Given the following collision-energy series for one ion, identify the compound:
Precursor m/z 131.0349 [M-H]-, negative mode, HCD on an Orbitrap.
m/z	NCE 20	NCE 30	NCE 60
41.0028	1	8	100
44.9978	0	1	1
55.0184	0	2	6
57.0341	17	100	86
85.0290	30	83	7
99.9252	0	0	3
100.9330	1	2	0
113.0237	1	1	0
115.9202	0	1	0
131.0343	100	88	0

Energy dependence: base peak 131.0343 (C5H7O4-) at low CE -> 41.0028 (C2HO-) at high CE.
1. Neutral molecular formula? C5H8O4
2. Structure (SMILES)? O=C(O)C1(O)CCOC1
3. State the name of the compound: 3-hydroxyoxolane-3-carboxylic acid
